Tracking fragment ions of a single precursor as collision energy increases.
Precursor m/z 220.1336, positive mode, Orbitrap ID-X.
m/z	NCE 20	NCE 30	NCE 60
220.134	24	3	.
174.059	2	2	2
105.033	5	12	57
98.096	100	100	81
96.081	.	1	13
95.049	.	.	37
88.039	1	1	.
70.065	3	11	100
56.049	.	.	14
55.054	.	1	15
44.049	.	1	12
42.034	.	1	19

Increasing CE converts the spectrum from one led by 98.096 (C6H12N+) to one led by 70.065 (C4H8N+).
Adduct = [M+H]+
Fragments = 105.033 C7H5O+; 98.096 C6H12N+; 96.081 C6H10N+; 95.049 C6H7O+; 70.065 C4H8N+; 56.049 C3H6N+; 55.054 C4H7+; 44.049 C2H6N+
Formula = C13H17NO2
Smiles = O=C(OCC1CCCN1C)c1ccccc1
Name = (S)-UFR2709
